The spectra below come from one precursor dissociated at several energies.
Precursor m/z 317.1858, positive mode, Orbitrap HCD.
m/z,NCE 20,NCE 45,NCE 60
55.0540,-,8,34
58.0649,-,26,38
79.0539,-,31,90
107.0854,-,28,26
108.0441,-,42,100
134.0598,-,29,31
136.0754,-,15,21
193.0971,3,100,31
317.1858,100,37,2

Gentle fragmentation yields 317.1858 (C18H25N2O3+) as the main ion, while stronger fragmentation makes 108.0441 (C6H6NO+) the main ion.
{"adduct": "[M+H]+", "fragments": "193.0971 C10H13N2O2+; 136.0754 C8H10NO+; 134.0598 C8H8NO+; 108.0441 C6H6NO+; 107.0854 C8H11+; 79.0539 C6H7+; 58.0649 C3H8N+; 55.0540 C4H7+", "formula": "C18H24N2O3", "smiles": "CN1CCOc2ccc(NC(=O)CCC3CCCC3)cc2C1=O"}
